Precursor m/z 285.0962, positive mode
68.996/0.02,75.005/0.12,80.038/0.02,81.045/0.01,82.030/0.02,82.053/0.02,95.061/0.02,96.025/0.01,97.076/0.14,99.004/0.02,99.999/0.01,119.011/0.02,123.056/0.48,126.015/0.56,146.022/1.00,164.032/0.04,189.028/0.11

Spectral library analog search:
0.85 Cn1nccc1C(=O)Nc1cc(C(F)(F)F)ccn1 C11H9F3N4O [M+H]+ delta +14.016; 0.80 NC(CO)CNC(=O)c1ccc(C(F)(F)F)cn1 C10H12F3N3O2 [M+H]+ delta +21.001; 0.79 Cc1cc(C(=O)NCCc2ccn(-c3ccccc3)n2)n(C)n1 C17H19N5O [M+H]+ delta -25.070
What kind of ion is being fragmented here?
[M+H]+
Proposed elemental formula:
C12H11F3N4O
Suggested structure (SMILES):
c1(C(F)(F)F)ccnc(NC(=O)c2cc(C)nn2C)c1
Instrument:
Bruker timsTOF Pro 2
Energy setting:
60 eV
Collision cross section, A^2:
165.4
